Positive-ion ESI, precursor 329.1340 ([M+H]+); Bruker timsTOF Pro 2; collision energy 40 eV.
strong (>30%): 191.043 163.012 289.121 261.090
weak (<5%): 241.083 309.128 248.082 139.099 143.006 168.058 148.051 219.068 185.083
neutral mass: 328.1259
fragments: 289.121 C13H14FN6O+, 261.090 C11H10FN6O+, 241.083 C11H9N6O+, 191.043 C7H6F3N2O+, 163.012 C5H2F3N2O+
formula: C13H15F3N6O
smiles: CCn1cc(C(=O)Nc2nnc3n2CCCC3)c(C(F)(F)F)n1
name: 1-ethyl-N-{5H,6H,7H,8H-[1,2,4]triazolo[4,3-a]pyridin-3-yl}-3-(trifluoromethyl)-1H-pyrazole-4-carboxamide
